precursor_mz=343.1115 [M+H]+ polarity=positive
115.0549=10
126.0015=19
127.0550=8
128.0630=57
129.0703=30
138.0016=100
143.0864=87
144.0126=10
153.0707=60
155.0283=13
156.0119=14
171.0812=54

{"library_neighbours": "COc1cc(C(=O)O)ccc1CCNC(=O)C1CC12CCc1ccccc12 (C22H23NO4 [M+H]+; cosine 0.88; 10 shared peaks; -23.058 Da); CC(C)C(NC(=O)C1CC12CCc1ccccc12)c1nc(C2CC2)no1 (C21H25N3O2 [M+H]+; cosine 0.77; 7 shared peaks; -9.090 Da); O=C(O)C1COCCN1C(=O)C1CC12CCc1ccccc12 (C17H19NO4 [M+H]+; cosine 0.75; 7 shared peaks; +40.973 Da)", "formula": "C18H18N2O3S", "fragments": "171.0812 C12H11O+, 156.0119 C6H6NO2S+, 153.0707 C12H9+, 143.0864 C11H11+, 138.0016 C6H4NOS+, 129.0703 C10H9+, 128.0630 C10H8+, 126.0015 C5H4NOS+", "smiles": "O=C(O)c1csc(CCNC(=O)C2CC23CCc2ccccc23)n1", "instrument": "Bruker timsTOF Pro 2", "collision_energy": "40 eV", "ccs": "182.9"}
